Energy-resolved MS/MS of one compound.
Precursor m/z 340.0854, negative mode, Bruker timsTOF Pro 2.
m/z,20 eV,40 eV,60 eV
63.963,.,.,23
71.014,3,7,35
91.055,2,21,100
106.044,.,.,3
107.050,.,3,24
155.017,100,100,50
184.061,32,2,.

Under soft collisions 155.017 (C7H7O2S-) leads; under hard collisions 91.055 (C7H7-) leads.
1. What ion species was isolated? [M-H]-
2. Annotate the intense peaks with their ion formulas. 184.061 C8H10NO4-; 155.017 C7H7O2S-; 91.055 C7H7-; 71.014 C3H3O2-; 63.963 O2S-
3. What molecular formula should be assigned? C15H19NO6S
4. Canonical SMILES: C1(C(=O)O)COCCN1C(=O)CCS(=O)(=O)c1ccc(C)cc1
